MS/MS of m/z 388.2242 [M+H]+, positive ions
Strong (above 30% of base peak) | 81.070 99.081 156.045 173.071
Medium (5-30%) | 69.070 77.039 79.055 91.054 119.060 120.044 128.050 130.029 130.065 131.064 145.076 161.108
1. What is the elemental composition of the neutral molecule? C21H29N3O4
2. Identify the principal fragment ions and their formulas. 173.071 C10H9N2O+, 156.045 C10H6NO+, 99.081 C6H11O+
3. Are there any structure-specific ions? 91.054 = benzyl/tropylium; 77.039 = phenyl
4. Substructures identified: amide, benzene ring
5. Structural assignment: CON(CC1CCOCC1)C(=O)CCc1nc(-c2ccc(C(C)C)cc2)no1
6. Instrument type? Bruker timsTOF Pro 2
7. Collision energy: 60 eV
8. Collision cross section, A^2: 202.7
